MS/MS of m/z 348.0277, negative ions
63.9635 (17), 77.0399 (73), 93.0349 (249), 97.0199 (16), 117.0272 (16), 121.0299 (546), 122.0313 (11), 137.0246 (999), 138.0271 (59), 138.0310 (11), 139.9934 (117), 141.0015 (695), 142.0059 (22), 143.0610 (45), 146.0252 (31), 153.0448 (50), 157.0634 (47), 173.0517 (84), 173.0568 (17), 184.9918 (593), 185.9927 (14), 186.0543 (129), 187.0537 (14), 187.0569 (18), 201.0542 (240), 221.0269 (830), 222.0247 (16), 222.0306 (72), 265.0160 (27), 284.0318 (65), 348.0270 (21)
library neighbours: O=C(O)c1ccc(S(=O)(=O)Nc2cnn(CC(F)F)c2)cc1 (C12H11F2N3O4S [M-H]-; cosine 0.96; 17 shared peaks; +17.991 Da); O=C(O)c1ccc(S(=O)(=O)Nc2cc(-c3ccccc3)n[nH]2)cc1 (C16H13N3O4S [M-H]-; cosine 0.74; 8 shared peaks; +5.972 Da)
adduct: [M-H]-
candidate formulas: C12H16ClF4NS2 (+0.3 ppm), C12H10F3N3O4S (+1.6 ppm), C23H8FNS (-3.4 ppm), C13H17FNO3PS2 (-6.2 ppm); 118 CHNOPSFCl formulas within 10 ppm
formula: C12H10F3N3O4S
groups: carboxylic acid, sulfonamide, benzene ring, pyrazole, trifluoromethyl
smiles: c1(S(=O)(=O)Nc2cnn(CC(F)(F)F)c2)ccc(C(=O)O)cc1
instrument: Bruker timsTOF Pro 2
collision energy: 40 eV
ccs: 171.4
